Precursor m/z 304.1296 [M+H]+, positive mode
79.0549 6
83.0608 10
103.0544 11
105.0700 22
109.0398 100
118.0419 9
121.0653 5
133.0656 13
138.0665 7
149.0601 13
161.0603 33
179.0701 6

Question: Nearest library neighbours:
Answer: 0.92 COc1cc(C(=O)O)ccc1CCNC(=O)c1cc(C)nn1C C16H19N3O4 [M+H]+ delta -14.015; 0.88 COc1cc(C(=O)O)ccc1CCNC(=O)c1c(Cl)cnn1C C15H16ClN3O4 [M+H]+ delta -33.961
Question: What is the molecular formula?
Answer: C15H17N3O4
Question: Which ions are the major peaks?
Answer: 161.0603 C10H9O2+; 109.0398 C5H5N2O+; 105.0700 C8H9+
Question: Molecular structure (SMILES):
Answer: COc1cc(C(=O)O)ccc1CCNC(=O)c1ccnn1C
Question: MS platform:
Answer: Bruker timsTOF Pro 2
Question: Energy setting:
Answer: 40 eV
Question: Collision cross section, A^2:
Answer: 168.9
